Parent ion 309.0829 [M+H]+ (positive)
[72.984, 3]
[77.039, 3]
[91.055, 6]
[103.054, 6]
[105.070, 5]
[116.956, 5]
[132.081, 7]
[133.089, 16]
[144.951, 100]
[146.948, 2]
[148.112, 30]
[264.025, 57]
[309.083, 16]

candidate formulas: C15H17ClN2OS (+2.0 ppm), C10H12ClF3N6 (-2.5 ppm), C10H19F3O3S2 (+9.3 ppm); 70 CHNOPSFCl formulas within 10 ppm
formula: C15H17ClN2OS
precursor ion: C15H18ClN2OS+
fragments: 264.025 C13H11ClNOS+, 148.112 C10H14N+, 144.951 C5H2ClOS+
neutral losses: C2H7N (dimethylamine or ethylamine) to 264.025
groups: amide, tertiary amine, benzene ring, thiophene, aryl chloride
smiles: CN(C)CC(NC(=O)c1sccc1Cl)c1ccccc1
instrument: Bruker timsTOF Pro 2
collision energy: 20/40/60 eV combined
ccs: 170.8
